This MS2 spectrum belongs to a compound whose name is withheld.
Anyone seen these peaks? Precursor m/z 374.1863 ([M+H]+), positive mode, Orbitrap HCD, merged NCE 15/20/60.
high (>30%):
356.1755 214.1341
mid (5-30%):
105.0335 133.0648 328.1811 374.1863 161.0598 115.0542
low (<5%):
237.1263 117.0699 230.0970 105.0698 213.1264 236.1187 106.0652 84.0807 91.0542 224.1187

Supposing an [M+H]+ ion, M works out to 374.1863 - 1.0073 = 373.1790 Da.
35 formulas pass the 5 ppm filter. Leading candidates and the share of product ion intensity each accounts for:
C23H23N3O2 0.0 ppm, 100%
C14H25FN7O2P -0.3 ppm, 100%
C13H21F2N9O2 +1.1 ppm, 100%
C15H27N5O4S +1.7 ppm, 76%
Parsimony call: C23H23N3O2 (0.0 ppm, RDBE 14) beats C13H21F2N9O2, which covers the fragments equally but needs more heteroatom kinds.
Peak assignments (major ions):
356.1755 C23H22N3O+, loss of water (H2O)
328.1811 C22H22N3+, loss of CH2O2
214.1341 C13H16N3+, loss of C10H8O2
133.0648 C9H9O+, loss of C14H15N3O
105.0335 C7H5O+, loss of C16H19N3O; benzoyl
Substructure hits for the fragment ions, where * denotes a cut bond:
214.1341 *Nc1ccccc1-c1cn2c(n1)CCCC2
133.0648 *CCC(=O)c1ccccc1
105.0335 *C(=O)c1ccccc1
Candidate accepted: O=C(CCC(=O)c1ccccc1)Nc1ccccc1-c1cn2c(n1)CCCC2, C23H23N3O2.
